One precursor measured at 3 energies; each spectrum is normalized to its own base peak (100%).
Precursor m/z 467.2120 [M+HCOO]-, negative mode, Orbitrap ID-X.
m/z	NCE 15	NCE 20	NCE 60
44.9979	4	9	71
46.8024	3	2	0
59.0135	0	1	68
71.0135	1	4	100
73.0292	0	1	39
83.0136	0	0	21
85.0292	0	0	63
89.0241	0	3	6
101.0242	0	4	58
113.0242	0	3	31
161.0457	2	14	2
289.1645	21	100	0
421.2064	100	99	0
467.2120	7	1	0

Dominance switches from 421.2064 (C19H33O10-) to 71.0135 (C3H3O2-) across the collision energy range.
fragments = 421.2064 C19H33O10-, 161.0457 C6H9O5-, 113.0242 C5H5O3-, 101.0242 C4H5O3-, 85.0292 C4H5O2-, 83.0136 C4H3O2-, 73.0292 C3H5O2-, 71.0135 C3H3O2-
formula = C19H34O10
np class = Fatty acids / Fatty acyl glycosides
smiles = C=CC(CCCCC)OC1OC(COC2OCC(O)C(O)C2O)C(O)C(O)C1O
name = 1-Octen-3-yl primeveroside
